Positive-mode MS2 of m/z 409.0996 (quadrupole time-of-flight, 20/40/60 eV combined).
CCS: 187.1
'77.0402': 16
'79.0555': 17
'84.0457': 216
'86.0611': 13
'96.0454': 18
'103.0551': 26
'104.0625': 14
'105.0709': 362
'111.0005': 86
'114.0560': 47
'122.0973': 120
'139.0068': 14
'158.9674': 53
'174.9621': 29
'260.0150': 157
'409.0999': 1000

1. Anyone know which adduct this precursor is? [M+H]+
2. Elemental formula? C19H21ClN2O4S
3. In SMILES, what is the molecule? O=C(NCCc1ccccc1)C1CN(S(=O)(=O)c2ccccc2Cl)CCO1
